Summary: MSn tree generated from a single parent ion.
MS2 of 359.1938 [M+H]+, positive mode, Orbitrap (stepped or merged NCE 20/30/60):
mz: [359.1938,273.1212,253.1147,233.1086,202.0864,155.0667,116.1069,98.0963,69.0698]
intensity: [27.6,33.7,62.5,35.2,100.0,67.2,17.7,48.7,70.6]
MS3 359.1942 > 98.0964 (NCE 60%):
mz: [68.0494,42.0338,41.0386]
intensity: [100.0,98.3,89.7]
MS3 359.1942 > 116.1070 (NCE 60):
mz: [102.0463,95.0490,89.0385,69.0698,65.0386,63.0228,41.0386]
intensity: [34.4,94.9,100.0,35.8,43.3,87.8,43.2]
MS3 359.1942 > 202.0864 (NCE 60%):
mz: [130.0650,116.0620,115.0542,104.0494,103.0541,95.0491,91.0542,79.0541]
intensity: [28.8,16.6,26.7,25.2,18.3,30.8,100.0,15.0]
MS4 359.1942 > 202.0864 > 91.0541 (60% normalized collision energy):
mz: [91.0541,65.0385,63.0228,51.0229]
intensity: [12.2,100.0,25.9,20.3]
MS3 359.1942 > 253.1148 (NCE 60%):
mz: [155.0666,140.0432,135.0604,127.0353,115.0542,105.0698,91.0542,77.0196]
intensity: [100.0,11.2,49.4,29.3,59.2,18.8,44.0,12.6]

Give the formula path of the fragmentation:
C18H26F3N2O2+ -(C12H14F3NO2)-> C6H12N+
C18H26F3N2O2+ -(C12H12F3NO)-> C6H14NO+
C18H26F3N2O2+ -(C5H11FO)-> C13H15F2N2O+
{"formula": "C18H25F3N2O2", "smiles": "CC(CCNC(=O)N1CC(C(C)(C)O)C1)c1cccc(C(F)(F)F)c1"}
